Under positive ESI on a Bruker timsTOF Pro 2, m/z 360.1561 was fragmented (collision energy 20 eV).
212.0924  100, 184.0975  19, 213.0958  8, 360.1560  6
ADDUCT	[M+H]+
CANDIDATE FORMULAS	C15H22FN3O6 (-1.2 ppm), C18H21N3O5 (+2.0 ppm), C15H31ClFNOS2 (-8.7 ppm), C16H20F3N3O3 (+8.8 ppm), C14H23FN5O3P (-9.6 ppm); 68 CHNOPSFCl formulas within 10 ppm
FORMULA	C18H21N3O5
FRAGMENTS	184.0975 C9H14NO3+
GROUPS	carboxylic acid, amide, methoxy, benzene ring, pyrrolidine
SMILES	COc1ccc(-c2noc(CCCC(=O)N3CCC(C(=O)O)C3)n2)cc1
